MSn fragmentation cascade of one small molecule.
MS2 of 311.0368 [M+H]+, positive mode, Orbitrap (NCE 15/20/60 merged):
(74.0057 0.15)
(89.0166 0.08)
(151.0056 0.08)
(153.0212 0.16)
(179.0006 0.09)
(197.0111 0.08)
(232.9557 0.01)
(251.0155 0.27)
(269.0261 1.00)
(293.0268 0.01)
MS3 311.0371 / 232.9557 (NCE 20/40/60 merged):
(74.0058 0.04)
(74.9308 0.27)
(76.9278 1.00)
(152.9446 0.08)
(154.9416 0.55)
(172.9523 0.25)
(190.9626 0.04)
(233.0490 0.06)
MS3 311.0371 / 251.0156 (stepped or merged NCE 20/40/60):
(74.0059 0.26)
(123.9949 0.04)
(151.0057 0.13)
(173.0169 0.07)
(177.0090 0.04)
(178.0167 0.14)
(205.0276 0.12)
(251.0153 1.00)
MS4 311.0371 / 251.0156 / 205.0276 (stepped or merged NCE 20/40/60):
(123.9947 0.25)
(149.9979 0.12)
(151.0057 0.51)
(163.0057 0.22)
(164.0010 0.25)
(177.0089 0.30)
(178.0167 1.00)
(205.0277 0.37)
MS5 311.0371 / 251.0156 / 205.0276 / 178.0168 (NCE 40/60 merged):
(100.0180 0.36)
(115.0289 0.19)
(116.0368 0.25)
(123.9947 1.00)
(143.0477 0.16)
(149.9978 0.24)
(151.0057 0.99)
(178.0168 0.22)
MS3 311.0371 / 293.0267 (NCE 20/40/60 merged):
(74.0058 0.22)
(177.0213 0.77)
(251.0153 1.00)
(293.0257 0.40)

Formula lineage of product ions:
C12H12ClN4O2S+, minus C2H10N2O gives C10H2ClN2OS+
C12H12ClN4O2S+, minus C2H4O2 gives C10H8ClN4S+, minus CH2S gives C9H6ClN4+, minus CHN gives C8H5ClN3+
C12H12ClN4O2S+, minus H2O gives C12H10ClN4OS+
1. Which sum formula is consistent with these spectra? C12H11ClN4O2S
2. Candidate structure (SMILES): CSc1nc(=O)c(-c2cc(Cl)ccc2NC(C)=O)n[nH]1
